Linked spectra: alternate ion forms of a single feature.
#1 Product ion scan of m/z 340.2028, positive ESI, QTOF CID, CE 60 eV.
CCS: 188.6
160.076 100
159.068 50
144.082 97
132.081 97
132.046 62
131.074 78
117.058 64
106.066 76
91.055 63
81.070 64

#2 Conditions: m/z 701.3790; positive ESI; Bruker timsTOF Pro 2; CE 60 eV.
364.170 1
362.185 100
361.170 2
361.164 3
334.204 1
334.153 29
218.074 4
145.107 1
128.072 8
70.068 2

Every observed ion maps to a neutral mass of 339.1955 from 340.2028 as [M+H]+, 339.1949 from 701.3790 as [2M+Na]+.
Formula: C20H25N3O2
Fragments: from the [2M+Na]+ precursor, 362.185 C20H25N3NaO2+, 334.153 C18H21N3NaO2+
Smiles: CC(C)CC1(C(=O)Nc2cccc(Cn3cccnc3=O)c2)CCC1
